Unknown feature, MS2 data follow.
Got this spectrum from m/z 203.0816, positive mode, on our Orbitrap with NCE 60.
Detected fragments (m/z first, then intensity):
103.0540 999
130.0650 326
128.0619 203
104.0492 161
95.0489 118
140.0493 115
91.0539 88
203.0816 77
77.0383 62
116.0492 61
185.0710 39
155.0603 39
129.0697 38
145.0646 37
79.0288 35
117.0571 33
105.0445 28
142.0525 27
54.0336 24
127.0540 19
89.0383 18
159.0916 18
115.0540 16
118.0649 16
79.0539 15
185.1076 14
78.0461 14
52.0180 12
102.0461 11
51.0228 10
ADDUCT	[M+H]+
NEUTRAL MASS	202.0742
PRECURSOR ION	C11H11N2O2+
FRAGMENTS	185.0710 C11H9N2O+; 140.0493 C10H6N+; 77.0383 C6H5+
NEUTRAL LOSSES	H2O (water) to 185.0710
DIAGNOSTIC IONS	77.0383 = phenyl
FORMULA	C11H10N2O2
RDBE	8
GROUPS	carboxylic acid, benzene ring, pyrazole
SMILES	Cc1c(-c2ccccc2)n[nH]c1C(=O)O
